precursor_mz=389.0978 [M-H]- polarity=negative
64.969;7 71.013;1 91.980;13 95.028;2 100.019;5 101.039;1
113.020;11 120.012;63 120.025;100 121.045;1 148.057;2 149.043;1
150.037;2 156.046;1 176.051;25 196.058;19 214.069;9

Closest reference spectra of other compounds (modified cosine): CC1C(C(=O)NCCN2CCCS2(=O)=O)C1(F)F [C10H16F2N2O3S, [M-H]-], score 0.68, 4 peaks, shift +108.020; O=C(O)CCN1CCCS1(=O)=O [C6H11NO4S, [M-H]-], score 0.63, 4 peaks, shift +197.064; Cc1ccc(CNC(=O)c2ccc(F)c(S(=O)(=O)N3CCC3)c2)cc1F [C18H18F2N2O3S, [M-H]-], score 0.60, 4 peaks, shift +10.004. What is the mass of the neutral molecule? 390.1061. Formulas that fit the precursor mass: C9H15ClF4N10O (-1.1 ppm), C14H22F3O7P (-1.1 ppm), C16H20F2N2O5S (-2.6 ppm); 170 CHNOPSFCl formulas within 10 ppm. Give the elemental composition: C16H20F2N2O5S. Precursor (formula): C16H19F2N2O5S-. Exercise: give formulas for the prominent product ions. 176.051 C10H7FNO-; 120.025 C7H3FN-; 120.012 C3H6NO2S-. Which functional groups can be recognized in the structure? carboxylic acid; amide; sulfonamide; benzene ring; aryl fluoride. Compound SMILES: O=C(O)CCN(Cc1cccc(F)c1F)C(=O)CCN1CCCS1(=O)=O. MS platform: Bruker timsTOF Pro 2. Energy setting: 40 eV. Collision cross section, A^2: 192.9.
